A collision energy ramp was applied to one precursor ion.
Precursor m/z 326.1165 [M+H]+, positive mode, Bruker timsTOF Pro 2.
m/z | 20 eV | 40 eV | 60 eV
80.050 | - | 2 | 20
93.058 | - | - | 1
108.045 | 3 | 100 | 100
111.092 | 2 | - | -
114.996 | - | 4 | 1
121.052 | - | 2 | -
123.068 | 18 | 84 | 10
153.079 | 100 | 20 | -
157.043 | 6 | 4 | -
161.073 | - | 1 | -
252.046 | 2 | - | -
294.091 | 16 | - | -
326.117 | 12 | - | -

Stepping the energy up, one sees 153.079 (C8H11NO2+) lose its lead to 108.045 (C6H6NO+).
FRAGMENTS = 294.091 C13H16N3O3S+, 153.079 C8H11NO2+, 123.068 C7H9NO+, 108.045 C6H6NO+, 80.050 C5H6N+
FORMULA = C14H19N3O4S
NAME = N-[4-(methoxymethoxy)phenyl]-1-(propan-2-yl)-1H-imidazole-4-sulfonamide
SMILES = COCOc1ccc(NS(=O)(=O)c2cn(C(C)C)cn2)cc1
